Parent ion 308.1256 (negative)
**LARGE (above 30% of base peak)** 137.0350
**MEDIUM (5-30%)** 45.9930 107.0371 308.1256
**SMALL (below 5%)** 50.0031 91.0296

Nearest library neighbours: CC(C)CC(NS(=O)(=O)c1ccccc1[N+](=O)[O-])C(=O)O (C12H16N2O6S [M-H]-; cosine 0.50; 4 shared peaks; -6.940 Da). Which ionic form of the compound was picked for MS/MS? [M-H]-. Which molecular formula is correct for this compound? C14H19N3O5. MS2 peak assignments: 137.0350 C6H5N2O2-; 107.0371 C6H5NO-; 45.9930 NO2-. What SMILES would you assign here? O=C(CCN1CC(O)CC1CO)Nc1ccccc1[N+](=O)[O-]. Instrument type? Orbitrap ID-X. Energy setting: stepped or merged NCE 20/30/60.
